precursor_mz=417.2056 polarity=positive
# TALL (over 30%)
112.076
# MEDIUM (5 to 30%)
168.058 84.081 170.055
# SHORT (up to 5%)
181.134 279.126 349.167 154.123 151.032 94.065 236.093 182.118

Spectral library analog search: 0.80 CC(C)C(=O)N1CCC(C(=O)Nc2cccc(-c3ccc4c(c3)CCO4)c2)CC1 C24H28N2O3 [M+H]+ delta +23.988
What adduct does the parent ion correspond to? [M+H]+
Which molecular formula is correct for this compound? C22H29ClN4O2
Precursor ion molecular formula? C22H30ClN4O2+
Groups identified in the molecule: amide, benzene ring, piperidine, pyrazole, aryl chloride
Putative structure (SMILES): C1CC(C(=O)NC(C)C(c2ccccc2Cl)n2cccn2)CCN1C(=O)C(C)C
Instrument: Bruker timsTOF Pro 2
CE: 40 eV
CCS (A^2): 191.3
